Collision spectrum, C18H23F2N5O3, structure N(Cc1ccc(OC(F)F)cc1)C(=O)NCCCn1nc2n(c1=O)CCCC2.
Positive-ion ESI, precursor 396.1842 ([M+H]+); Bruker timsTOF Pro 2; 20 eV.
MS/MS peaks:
strong (>30%): 223.1192 [C10H15N4O2+]
medium (5-30%): 157.0465 [C8H7F2O+] 174.0731 [C8H10F2NO+] 180.1133 [C9H14N3O+] 197.1401 [C9H17N4O+] 396.1840 [C18H24F2N5O3+]
CCS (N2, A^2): 194.3
